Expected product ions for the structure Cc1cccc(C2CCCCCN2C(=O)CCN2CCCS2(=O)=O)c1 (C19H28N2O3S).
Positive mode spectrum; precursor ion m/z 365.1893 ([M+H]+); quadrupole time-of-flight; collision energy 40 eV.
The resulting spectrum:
70.065,22 "C4H8N+"
81.070,42 "C6H9+"
84.081,22 "C5H10N+"
105.070,432 "C8H9+"
131.086,164 "C10H11+"
134.027,1000 "C4H8NO2S+"
136.024,51
145.102,24 "C11H13+"
173.133,40 "C13H17+"
190.159,195 "C13H20N+"
